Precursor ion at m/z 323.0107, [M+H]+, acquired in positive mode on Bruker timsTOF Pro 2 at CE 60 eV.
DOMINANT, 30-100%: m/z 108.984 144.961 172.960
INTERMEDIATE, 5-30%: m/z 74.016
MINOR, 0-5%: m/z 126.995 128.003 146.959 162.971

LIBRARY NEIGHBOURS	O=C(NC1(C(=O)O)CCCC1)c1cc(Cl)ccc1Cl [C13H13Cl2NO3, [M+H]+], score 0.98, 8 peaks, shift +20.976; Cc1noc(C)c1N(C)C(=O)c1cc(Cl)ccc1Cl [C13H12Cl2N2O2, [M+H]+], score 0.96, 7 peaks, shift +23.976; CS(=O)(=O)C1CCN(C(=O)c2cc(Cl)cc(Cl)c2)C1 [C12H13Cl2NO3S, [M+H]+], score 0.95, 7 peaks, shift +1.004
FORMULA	C13H8Cl2N4O2
RDBE	11
SMILES	O=C(Nc1nnc(-c2ccoc2)[nH]1)c1ccc(Cl)cc1Cl
